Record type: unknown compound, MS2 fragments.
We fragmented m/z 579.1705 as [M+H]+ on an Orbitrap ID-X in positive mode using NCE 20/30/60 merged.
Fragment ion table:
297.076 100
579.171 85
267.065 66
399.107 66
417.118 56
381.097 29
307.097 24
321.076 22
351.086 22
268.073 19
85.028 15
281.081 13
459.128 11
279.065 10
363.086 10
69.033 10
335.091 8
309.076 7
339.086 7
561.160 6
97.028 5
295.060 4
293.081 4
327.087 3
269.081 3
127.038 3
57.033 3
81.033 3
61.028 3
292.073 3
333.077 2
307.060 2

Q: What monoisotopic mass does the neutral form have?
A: 578.1636
Q: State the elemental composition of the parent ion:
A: C27H31O14+
Q: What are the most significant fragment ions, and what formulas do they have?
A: 417.118 C21H21O9+; 399.107 C21H19O8+; 381.097 C21H17O7+; 351.086 C20H15O6+; 321.076 C19H13O5+; 297.076 C17H13O5+; 268.073 C16H12O4+; 267.065 C16H11O4+
Q: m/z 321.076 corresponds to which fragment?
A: C19H13O5+
Q: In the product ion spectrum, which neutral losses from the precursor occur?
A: C6H10O5 (an anhydrohexose) to 417.118, C6H12O6 (a hexose) to 399.107
Q: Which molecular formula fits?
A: C27H30O14
Q: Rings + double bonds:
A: 13
Q: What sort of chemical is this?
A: Isoflavonoids
Q: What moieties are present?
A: phenol, alcohol, glycoside, benzene ring
Q: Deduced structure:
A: c1cc(O)c(C2OC(CO)C(O)C(O)C2O)c2occ(-c3ccc(OC4OC(CO)C(O)C(O)C4O)cc3)c(=O)c12
